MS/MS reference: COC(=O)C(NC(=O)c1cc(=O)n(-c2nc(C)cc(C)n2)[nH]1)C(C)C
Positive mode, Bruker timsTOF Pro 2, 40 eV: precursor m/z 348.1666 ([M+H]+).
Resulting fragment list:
+++ [30-100%]:
134.0719 [C7H8N3+], 189.0774 [C9H9N4O+], 217.0726 [C10H9N4O2+]
++ [5-30%]:
161.0827 [C8H9N4+]
+ [0-5%]:
107.0610 [C6H7N2+], 123.0798, 235.0833
CCS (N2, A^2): 188.4
